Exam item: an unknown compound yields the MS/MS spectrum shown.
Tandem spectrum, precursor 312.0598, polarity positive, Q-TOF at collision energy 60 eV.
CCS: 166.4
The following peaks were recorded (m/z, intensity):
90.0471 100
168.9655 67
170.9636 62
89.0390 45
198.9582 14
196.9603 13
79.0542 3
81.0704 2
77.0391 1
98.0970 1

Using [M+H]+, the arithmetic 312.0598 - 1.0073 gives 311.0525 Da for M.
The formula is C14H18BrNO2 (+1.4 ppm, RDBE 6).
Fragments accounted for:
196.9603 C8H6BrO+, loss of C6H13NO
168.9655 C7H6Br+, loss of C7H13NO2
90.0471 C7H6+, loss of C7H13BrNO2
89.0390 C7H5+, loss of C7H14BrNO2
79.0542 C6H7+, loss of C8H12BrNO2
For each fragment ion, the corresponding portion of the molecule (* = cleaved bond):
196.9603 *C(=O)c1cc(C)cc(Br)c1
168.9655 *c1cc(C)cc(Br)c1
90.0471 *c1cc(*)cc(C)c1
89.0390 *c1cc(*)cc(C)c1
Our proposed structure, Cc1cc(Br)cc(C(=O)N2CCCC2(C)CO)c1, matches the formula C14H18BrNO2.
